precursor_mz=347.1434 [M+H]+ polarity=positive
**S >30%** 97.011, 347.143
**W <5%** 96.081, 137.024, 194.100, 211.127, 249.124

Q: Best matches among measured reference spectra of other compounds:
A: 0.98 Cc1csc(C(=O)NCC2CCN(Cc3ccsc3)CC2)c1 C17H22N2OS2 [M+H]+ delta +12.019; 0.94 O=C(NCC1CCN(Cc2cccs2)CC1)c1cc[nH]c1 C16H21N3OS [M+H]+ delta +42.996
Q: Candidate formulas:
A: C18H22N2O3S (+2.9 ppm), C12H24F2N2O5S (-3.7 ppm), C12H22ClF3N4O2 (-6.4 ppm), C15H23F5OS (-8.2 ppm); 79 CHNOPSFCl formulas within 10 ppm
Q: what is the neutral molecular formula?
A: C18H22N2O3S
Q: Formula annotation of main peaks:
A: 211.127 C11H19N2S+; 97.011 C5H5S+
Q: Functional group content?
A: amide, phenol, tertiary amine, benzene ring, piperidine, thiophene
Q: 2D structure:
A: O=C(NCC1CCN(Cc2cccs2)CC1)c1ccc(O)cc1O
Q: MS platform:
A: Bruker timsTOF Pro 2
Q: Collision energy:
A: 20/40/60 eV combined
Q: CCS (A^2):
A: 182.7
